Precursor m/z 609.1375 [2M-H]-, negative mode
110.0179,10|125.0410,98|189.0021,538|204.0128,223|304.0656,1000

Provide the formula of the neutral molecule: C12H16FNO5S. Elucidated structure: COc1cc(S(=O)(=O)NC(C(=O)O)C(C)C)ccc1F. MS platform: Bruker timsTOF Pro 2. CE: 20/40/60 eV combined. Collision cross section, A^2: 221.6.
